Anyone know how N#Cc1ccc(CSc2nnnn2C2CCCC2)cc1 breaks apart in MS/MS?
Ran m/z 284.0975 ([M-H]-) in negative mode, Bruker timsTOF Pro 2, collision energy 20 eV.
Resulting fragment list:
284.099 | 58 C14H14N5S-; 216.035 | 14 C9H6N5S-; 187.023 | 4 C9H5N3S-; 172.009 | 22; 109.078 | 100
